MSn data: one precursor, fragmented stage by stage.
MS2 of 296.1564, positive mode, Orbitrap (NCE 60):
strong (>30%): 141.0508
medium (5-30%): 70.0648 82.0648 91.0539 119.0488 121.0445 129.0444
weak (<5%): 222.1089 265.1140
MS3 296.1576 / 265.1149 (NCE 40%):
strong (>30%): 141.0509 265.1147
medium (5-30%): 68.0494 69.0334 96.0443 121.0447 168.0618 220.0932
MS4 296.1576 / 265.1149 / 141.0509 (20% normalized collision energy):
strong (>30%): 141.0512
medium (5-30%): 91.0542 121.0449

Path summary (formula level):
C15H20F2N3O+, minus CH5N gives C14H15F2N2O+, minus C6H8N2O gives C8H7F2+
Which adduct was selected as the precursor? [M+H]+. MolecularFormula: C15H19F2N3O. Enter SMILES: CN1C(=O)NC2CN(CCc3ccc(F)c(F)c3)CCC21.
